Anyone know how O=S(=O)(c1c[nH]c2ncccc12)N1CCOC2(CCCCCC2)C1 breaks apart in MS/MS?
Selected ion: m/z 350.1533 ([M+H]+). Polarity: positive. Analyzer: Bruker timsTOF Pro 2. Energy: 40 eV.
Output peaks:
mz,intensity
97.1012,46
109.1015,159
118.0529,359
119.0607,862
135.0559,776
165.0118,52
166.1235,66
168.1390,999
181.0074,57
183.0229,320
240.0444,48
350.1530,406
CCS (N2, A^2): 189.5
